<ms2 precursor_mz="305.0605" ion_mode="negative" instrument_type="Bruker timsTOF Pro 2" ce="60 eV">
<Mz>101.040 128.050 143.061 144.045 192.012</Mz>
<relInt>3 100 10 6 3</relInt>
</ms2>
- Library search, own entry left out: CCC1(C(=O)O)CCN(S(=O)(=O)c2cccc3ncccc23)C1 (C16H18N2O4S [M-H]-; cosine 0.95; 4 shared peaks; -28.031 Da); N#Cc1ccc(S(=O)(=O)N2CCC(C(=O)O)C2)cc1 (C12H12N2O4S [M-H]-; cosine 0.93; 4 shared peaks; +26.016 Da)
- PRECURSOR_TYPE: [M-H]-
- Formulas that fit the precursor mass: C14H14N2O4S (+1.1 ppm), C11H12F2N2O6 (+4.7 ppm), C9H14F4N2O3S (+5.4 ppm), C11H13ClF2N4O2 (-5.7 ppm), C8H19ClN2O6S (+8.3 ppm); 72 CHNOPSFCl formulas within 10 ppm
- Based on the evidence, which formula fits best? C14H14N2O4S
- Which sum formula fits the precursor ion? C14H13N2O4S-
- Annotate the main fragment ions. 192.012 C9H6NO2S-; 128.050 C9H6N-
- Structure, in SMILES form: O=C(O)C1CCN(S(=O)(=O)c2cccc3cnccc23)C1
- Any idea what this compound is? 1-(isoquinoline-5-sulfonyl)pyrrolidine-3-carboxylic acid
